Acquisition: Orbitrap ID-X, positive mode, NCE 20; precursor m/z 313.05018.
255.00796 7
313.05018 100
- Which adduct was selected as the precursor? [M+H]+
- What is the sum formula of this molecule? C13H16N2OS3
- Which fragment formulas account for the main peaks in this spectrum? 255.00796 C10H11N2S3+
- Canonical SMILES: O1Cc2sc3nc(SC)nc(SC)c3c2CC1(C)C
- Identify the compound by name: 6,6-dimethyl-2,4-bis(methylsulfanyl)-5,8-dihydro-6H-pyrano[4',3':4,5]thieno[2,3-d]pyrimidine
